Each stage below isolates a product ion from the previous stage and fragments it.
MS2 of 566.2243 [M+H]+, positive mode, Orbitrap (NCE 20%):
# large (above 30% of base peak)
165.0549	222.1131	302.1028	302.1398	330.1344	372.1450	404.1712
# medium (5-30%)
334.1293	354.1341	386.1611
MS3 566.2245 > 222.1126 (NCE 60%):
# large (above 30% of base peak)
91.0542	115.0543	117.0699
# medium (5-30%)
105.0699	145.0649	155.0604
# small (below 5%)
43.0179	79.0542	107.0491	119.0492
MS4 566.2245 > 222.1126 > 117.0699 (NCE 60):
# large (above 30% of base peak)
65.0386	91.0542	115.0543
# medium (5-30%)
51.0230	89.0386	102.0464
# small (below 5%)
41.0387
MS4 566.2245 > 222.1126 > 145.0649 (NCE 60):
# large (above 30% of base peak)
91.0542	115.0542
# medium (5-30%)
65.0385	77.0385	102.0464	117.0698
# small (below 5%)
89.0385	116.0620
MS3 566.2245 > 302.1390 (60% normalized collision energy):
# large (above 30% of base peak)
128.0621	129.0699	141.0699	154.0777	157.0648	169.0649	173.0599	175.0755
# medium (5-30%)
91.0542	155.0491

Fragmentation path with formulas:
C27H36NO12+ -(C15H20O9)-> C12H16NO3+ -(C3H7NO3)-> C9H9+
C27H36NO12+ -(C15H20O9)-> C12H16NO3+ -(C2H7NO2)-> C10H9O+
C27H36NO12+ -(C10H16O8)-> C17H20NO4+
1. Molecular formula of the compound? C27H35NO12
2. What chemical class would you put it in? Lipids and lipid-like molecules > Prenol lipids > Terpene glycosides
3. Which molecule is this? Ipecoside
4. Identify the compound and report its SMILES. C=CC1C(OC2OC(CO)C(O)C(O)C2O)OC=C(C(=O)OC)C1CC1c2cc(O)c(O)cc2CCN1C(C)=O
